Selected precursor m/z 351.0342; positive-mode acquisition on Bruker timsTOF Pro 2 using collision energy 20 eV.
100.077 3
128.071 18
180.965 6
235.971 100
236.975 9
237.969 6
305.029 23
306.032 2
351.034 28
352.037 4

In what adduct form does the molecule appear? [M+H]+. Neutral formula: C15H15BrN2O3. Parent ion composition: C15H16BrN2O3+. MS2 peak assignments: 305.029 C14H14BrN2O+; 235.971 C10H7BrNO+; 128.071 C6H10NO2+. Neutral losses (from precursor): CH2O2 (formic acid (or H2O + CO)) to 305.029. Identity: (2R)-1-{[5-(3-bromophenyl)-1,3-oxazol-2-yl]methyl}pyrrolidine-2-carboxylic acid. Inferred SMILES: O=C(O)C1CCCN1Cc1ncc(-c2cccc(Br)c2)o1.
